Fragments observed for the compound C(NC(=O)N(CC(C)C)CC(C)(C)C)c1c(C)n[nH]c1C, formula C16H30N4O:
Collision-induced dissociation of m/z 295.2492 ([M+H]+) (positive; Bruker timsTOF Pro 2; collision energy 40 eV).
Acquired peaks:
Big peaks | 109.0767 / 152.0826
Mid-size peaks | 97.0766
Small peaks | 117.1028
